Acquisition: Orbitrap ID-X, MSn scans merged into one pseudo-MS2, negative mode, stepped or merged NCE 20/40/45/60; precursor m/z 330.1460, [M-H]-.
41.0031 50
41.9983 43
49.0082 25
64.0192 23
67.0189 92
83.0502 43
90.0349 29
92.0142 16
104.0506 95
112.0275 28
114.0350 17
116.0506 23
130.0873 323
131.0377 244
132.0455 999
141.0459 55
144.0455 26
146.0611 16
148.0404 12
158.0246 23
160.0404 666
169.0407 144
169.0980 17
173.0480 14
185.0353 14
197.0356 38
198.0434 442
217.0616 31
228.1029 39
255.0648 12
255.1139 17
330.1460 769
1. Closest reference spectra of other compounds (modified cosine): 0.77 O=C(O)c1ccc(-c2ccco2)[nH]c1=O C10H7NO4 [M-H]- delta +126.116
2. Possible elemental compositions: C17H21N3O4 (+0.2 ppm), C10H21N9O2S (-1.9 ppm), C14H25ClF3NO2 (+2.1 ppm), C13H25F3NO3P (+2.6 ppm), C11H22N7O3P (+3.3 ppm); 23 CHNOPSFCl formulas within 5 ppm
3. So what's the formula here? C17H21N3O4
4. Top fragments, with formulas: 198.0434 C11H6N2O2-; 169.0407 C10H5N2O-; 160.0404 C9H6NO2-; 132.0455 C8H6NO-; 131.0377 C8H5NO-
5. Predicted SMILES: CNC(=O)C(CC(C)C)NC(=O)c1ccc(-c2ccco2)[nH]c1=O
